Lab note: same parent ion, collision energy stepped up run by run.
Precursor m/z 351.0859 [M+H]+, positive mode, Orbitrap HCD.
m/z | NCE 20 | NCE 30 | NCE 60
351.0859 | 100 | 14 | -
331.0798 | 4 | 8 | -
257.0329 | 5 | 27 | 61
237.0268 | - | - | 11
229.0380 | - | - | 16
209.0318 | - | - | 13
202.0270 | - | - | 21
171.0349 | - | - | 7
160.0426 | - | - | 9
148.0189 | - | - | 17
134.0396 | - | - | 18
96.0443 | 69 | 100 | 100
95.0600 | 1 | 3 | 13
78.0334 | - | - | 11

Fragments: 257.0329 C11H5F4N2O+; 237.0268 C11H4F3N2O+; 229.0380 C10H5F4N2+; 209.0318 C10H4F3N2+; 95.0600 C5H7N2+; 78.0334 C5H4N+
Formula: C16H10F4N4O
Smiles: C(=O)(Nc1ccncc1)c1cnn(-c2ccccc2F)c1C(F)(F)F
Name: 1-(2-fluorophenyl)-N-(pyridin-4-yl)-5-(trifluoromethyl)-1H-pyrazole-4-carboxamide
